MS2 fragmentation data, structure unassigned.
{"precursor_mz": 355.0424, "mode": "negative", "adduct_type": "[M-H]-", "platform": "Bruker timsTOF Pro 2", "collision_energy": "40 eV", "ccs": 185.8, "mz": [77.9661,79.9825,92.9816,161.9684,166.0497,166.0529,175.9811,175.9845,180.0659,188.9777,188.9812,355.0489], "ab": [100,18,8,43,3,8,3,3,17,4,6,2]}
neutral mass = 356.0501
precursor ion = C14H15N2O5S2-
fragments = 188.9812 C5H5N2O2S2-, 180.0659 C9H10NO3-, 161.9684 C4H4NO2S2-, 92.9816 C5HS-, 79.9825 H2NO2S-, 77.9661 NO2S-
formula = C14H16N2O5S2
rdbe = 8
groups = amide; methoxy; sulfonamide; benzene ring; thiophene
smiles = COc1cc(OC)cc(C(=O)NCc2ccc(S(N)(=O)=O)s2)c1
